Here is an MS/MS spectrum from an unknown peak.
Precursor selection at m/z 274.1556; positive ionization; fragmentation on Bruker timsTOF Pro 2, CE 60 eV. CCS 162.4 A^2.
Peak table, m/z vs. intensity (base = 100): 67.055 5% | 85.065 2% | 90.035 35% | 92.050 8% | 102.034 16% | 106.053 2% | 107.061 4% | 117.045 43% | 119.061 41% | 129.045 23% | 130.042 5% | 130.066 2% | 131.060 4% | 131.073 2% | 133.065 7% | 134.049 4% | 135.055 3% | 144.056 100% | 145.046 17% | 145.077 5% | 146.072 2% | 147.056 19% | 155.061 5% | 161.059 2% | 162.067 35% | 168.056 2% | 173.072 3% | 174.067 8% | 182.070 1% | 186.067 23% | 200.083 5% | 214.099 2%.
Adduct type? [M+H]+
Base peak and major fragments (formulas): 186.067 C10H8N3O+, 174.067 C9H8N3O+, 162.067 C8H8N3O+, 147.056 C8H7N2O+, 144.056 C8H6N3+, 129.045 C8H5N2+, 119.061 C7H7N2+, 117.045 C7H5N2+
Which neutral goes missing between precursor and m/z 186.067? C5H12O
Candidate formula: C15H19N3O2
Q: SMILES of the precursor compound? CCn1c(=O)c(NCC2CCCO2)nc2ccccc21
